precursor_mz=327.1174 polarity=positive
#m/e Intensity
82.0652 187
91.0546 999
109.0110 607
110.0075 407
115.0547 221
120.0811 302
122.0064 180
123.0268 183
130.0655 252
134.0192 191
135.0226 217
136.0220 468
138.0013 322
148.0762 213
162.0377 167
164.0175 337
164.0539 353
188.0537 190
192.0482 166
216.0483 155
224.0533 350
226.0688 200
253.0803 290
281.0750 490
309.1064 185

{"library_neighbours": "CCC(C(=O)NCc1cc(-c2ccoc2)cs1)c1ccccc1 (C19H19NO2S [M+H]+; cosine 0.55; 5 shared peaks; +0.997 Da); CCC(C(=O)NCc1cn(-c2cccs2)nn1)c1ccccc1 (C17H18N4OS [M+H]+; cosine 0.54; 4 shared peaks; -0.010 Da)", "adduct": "[M+H-H2O]+", "candidate_formulas": "C13H23F2O6P (+1.9 ppm), C18H20N2O3S (+3.6 ppm), C12H21N6O2PS (+6.6 ppm), C19H21O4P (+8.6 ppm); 78 CHNOPSFCl formulas within 10 ppm", "formula": "C18H20N2O3S", "smiles": "O=C(O)C1CCCCN1C(=O)Cc1csc(Cc2ccccc2)n1", "instrument": "Bruker timsTOF Pro 2", "collision_energy": "60 eV", "ccs": "176.5"}
